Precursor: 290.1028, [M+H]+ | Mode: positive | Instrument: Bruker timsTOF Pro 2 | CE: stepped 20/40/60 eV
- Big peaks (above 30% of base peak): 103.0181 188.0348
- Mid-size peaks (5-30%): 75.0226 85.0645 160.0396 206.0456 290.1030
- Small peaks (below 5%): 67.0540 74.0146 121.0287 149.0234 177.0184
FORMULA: C15H15NO5
SMILES: CN1C(=O)c2ccc(C(=O)OCC3(C)COC3)cc2C1=O
